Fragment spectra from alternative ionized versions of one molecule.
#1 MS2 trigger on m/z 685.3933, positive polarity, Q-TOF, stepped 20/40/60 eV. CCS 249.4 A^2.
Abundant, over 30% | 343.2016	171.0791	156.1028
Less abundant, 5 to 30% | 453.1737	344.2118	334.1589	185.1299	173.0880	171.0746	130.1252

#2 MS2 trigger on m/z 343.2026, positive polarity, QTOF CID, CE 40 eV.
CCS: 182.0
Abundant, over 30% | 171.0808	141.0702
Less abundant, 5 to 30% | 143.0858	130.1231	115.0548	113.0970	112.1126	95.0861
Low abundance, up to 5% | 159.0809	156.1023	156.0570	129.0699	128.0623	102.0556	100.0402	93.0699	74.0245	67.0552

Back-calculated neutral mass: 342.1930 from 685.3933 as [2M+H]+, 342.1953 from 343.2026 as [M+H]+.
1. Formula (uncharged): C20H26N2O3
2. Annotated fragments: from the [M+H]+ precursor, 171.0808 C12H11O+; 143.0858 C11H11+; 141.0702 C11H9+; 130.1231 C7H16NO+; 95.0861 C7H11+
3. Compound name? 3-[(2-methoxynaphthalen-1-yl)methyl]-1-[(6-methyloxan-2-yl)methyl]urea
4. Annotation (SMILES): COc1ccc2ccccc2c1CNC(=O)NCC1CCCC(C)O1
